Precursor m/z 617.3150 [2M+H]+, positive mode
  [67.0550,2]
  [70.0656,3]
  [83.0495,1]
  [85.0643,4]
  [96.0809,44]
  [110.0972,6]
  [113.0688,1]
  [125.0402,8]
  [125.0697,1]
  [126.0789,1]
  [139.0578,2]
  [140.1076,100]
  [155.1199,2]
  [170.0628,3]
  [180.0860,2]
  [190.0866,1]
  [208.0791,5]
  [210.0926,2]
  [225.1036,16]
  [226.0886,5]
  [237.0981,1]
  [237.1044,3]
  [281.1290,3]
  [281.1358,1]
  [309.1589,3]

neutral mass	308.1536
formula	C16H21FN2O3
fragments	225.1036 C11H14FN2O2+, 140.1076 C8H14NO+, 125.0402 C7H6FO+, 110.0972 C7H12N+, 96.0809 C6H10N+
smiles	O=C(COc1ccccc1F)N1CC(NC2CCOCC2)C1
name	2-(2-fluorophenoxy)-1-{3-[(oxan-4-yl)amino]azetidin-1-yl}ethan-1-one
instrument	Bruker timsTOF Pro 2
collision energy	60 eV
ccs	246.1
